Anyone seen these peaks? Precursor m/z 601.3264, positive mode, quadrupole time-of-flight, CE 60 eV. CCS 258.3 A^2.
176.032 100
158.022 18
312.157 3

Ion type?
[2M+Na]+
Composition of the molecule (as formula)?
C17H23NO3
Interpreted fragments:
312.157 C17H23NNaO3+; 176.032 C7H7NNaO3+; 158.022 C7H5NNaO2+
Q: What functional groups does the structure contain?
ester; pyridine
Top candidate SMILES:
Cc1ccc(C(=O)OC2CC3CC(C2C)C3(C)C)c(=O)[nH]1
So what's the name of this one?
2,6,6-trimethylbicyclo[3.1.1]heptan-3-yl 6-methyl-2-oxo-1,2-dihydropyridine-3-carboxylate
